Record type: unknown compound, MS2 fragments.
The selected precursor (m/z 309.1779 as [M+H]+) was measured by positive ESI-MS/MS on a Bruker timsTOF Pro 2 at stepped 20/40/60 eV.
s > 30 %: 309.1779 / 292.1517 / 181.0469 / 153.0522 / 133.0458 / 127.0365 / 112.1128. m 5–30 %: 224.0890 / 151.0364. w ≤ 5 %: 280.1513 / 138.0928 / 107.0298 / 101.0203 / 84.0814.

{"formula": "C17H22F2N2O", "smiles": "CC(N)C1CCCN(C(=O)C2CC2c2cc(F)ccc2F)C1"}
